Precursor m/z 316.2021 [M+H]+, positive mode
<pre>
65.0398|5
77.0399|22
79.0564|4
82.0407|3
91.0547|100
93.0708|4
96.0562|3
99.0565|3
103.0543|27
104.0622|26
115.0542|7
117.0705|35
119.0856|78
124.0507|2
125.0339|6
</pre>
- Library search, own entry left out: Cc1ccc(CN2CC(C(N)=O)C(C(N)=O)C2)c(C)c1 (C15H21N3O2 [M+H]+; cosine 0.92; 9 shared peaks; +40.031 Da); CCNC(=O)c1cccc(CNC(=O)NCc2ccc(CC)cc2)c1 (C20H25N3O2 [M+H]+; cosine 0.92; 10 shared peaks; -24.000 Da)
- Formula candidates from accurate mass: C9H27FN7O2P (+0.1 ppm), C18H25N3O2 (+0.5 ppm), C11H25N9S (-1.7 ppm), C13H28F3N3S (-2.5 ppm), C17H30ClNO2 (-5.3 ppm); 18 CHNOPSFCl formulas within 10 ppm
- Proposed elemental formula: C18H25N3O2
- Note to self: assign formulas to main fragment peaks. 119.0856 C9H11+, 117.0705 C9H9+, 91.0547 C7H7+
- Calc. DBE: 8
- Compound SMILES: Cc1nnc(CC(=O)N(CC(C)C)C(C)c2ccccc2C)o1
- Instrument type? Bruker timsTOF Pro 2
- Which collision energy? 60 eV
- CCS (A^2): 259.9
